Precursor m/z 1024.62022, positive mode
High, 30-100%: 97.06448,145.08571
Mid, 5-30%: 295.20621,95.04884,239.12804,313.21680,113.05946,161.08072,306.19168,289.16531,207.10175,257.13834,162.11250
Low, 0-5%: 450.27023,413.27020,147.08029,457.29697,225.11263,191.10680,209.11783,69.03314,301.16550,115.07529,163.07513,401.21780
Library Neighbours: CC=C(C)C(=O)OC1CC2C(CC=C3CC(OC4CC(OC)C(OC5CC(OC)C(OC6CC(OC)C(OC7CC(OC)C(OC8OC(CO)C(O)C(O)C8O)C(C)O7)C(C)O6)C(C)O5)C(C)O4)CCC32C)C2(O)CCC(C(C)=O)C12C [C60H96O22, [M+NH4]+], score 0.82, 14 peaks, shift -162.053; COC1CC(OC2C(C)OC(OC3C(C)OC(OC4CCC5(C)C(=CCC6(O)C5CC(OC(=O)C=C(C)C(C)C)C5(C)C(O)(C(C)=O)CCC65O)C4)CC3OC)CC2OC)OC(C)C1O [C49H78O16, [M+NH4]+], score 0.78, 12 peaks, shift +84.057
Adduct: [M+NH4]+
Formula: C54H86O17
Precursor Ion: C54H90NO17+
Np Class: Terpenoids > Steroids
Smiles: CC=C(C)C(=O)OC1CC2C(CC=C3CC(OC4CC(OC)C(OC5CC(OC)C(OC6CC(OC)C(OC7CC(OC)C(O)C(C)O7)C(C)O6)C(C)O5)C(C)O4)CCC32C)C2(O)CCC(C(C)=O)C12C
Instrument: Orbitrap ID-X
Collision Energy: NCE 15
